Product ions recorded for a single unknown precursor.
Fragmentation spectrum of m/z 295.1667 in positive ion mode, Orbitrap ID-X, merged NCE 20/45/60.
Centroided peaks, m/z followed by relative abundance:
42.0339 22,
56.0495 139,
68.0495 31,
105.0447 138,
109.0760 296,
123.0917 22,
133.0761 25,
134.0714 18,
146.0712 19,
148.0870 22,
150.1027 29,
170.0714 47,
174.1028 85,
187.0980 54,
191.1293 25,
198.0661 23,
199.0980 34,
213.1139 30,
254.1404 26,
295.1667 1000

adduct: [M+H]+
formula: C16H18N6
smiles: c1(C)c(Nc2cc(C)nc(-c3cccnc3)n2)c(C)nn1C
